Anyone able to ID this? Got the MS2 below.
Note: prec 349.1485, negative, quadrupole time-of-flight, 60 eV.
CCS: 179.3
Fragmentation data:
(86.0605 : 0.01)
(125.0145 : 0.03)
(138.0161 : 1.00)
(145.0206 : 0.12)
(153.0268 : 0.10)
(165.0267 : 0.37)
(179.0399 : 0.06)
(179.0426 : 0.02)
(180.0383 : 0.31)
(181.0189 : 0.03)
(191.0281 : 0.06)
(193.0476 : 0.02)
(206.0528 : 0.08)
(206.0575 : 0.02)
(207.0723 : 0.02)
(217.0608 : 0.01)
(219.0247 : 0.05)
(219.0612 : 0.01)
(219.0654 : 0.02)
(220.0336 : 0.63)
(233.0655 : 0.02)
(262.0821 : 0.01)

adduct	[M-H]-
formula	C17H20F2N4O2
rdbe	9
groups	amide, benzene ring, morpholine, aryl fluoride
smiles	CC(C)C(Nc1cnc2cc(F)c(F)cc2n1)C(=O)N1CCOCC1
